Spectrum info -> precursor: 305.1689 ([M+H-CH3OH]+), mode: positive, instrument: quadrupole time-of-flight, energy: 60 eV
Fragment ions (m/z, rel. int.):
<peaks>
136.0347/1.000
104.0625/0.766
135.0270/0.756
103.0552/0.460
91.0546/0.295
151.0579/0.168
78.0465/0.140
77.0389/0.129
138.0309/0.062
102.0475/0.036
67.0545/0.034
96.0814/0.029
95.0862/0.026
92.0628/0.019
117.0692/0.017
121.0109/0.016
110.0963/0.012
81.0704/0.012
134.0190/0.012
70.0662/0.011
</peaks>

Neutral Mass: 336.1871
Precursor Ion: C17H25N2OS+
Fragments: 136.0347 C8H8S+, 135.0270 C8H7S+, 104.0625 C8H8+
Diagnostic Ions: 91.0546 = benzyl/tropylium, 77.0389 = phenyl
Formula: C18H28N2O2S
Rdbe: 6
Groups: methoxy, urea, thioether, benzene ring
Smiles: COC1(C)CCCN(C(=O)NC(C)c2ccc(SC)cc2)CC1
